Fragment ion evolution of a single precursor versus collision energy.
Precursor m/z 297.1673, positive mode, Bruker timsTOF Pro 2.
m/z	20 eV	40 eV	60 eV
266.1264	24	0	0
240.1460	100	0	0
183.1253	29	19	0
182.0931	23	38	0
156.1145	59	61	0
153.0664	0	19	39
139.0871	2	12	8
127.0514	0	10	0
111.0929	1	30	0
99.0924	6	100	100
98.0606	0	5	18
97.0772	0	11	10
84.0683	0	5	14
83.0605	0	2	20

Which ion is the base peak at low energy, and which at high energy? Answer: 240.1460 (C10H18N5O2+) and 99.0924 (C5H11N2+), respectively.
{"adduct": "[M+H]+", "fragments": "266.1264 C11H16N5O3+; 240.1460 C10H18N5O2+; 183.1253 C8H15N4O+; 182.0931 C8H12N3O2+; 156.1145 C7H14N3O+; 153.0664 C7H9N2O2+; 139.0871 C7H11N2O+; 127.0514 C5H7N2O2+", "formula": "C12H20N6O3", "smiles": "CNC(=O)NCC(=O)N1CCN(Cc2noc(C)n2)CC1"}
